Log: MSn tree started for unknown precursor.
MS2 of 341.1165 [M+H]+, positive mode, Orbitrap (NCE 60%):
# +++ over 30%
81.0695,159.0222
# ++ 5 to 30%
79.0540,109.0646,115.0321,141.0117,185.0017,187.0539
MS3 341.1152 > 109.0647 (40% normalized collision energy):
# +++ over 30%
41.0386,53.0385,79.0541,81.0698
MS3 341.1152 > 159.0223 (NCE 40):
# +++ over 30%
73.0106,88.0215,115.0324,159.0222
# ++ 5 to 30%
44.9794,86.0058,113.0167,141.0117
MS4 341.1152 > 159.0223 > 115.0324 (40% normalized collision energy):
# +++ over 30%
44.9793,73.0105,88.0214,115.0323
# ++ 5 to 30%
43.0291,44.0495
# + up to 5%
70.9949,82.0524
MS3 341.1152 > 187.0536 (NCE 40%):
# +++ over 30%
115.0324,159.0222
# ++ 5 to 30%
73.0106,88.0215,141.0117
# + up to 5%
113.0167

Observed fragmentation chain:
C15H21N2O5S+ -(C8H12N2O4S)-> C7H9O+
C15H21N2O5S+ -(C10H14O3)-> C5H7N2O2S+ -(CO2)-> C4H7N2S+
C15H21N2O5S+ -(C8H10O3)-> C7H11N2O2S+
formula	C15H20N2O5S
smiles	CCOC(=O)c1sc(NC(=O)C2CCCCC2C(=O)O)nc1C
name	2-({[5-(ethoxycarbonyl)-4-methyl-1,3-thiazol-2-yl]amino}carbonyl)cyclohexanecarboxylic acid
